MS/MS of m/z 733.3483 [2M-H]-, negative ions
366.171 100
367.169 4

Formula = C22H25NO4
Fragments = 366.171 C22H24NO4-
Instrument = Bruker timsTOF Pro 2
Collision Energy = 20 eV
Ccs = 261.7
